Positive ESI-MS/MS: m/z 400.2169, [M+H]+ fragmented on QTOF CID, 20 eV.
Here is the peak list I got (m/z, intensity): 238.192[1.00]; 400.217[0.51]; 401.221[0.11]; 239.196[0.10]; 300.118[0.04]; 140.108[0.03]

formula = C21H29N5OS
fragments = 300.118 C16H18N3OS+; 238.192 C13H24N3O+
smiles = CN1CCN(C(=O)CC2CCN(Cc3nnc(-c4ccccc4)s3)CC2)CC1
